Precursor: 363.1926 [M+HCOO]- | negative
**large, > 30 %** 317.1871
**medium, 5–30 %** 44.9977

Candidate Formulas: C18H26N2O3 (+0.2 ppm), C8H24F2N8O3 (+1.4 ppm), C13H27ClN6O (+2.9 ppm), C15H27FN2O4 (-3.4 ppm), C13H26F4N2O2 (+4.3 ppm); 8 CHNOPSFCl formulas within 5 ppm
Formula: C18H26N2O3
Groups: amide; benzene ring; piperidine
Smiles: CCCC(=O)N1CCC(C(=O)Nc2ccc(OCC)cc2)CC1
Instrument: Orbitrap ID-X
Collision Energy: NCE 15
